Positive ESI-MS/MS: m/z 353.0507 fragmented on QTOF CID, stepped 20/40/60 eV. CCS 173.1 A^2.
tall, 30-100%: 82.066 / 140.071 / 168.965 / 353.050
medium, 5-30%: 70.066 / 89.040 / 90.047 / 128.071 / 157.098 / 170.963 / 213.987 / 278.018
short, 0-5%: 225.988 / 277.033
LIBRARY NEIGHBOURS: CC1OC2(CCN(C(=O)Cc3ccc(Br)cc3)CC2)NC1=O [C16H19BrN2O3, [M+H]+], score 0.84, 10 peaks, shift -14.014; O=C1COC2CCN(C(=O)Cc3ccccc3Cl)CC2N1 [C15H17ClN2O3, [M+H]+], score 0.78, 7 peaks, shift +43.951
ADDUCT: [M+H]+
FORMULA: C15H17BrN2O3
SMILES: O=C1COC2(CCN(C(=O)Cc3ccccc3Br)CC2)N1
NAME: 8-[2-(2-bromophenyl)acetyl]-1-oxa-4,8-diazaspiro[4.5]decan-3-one
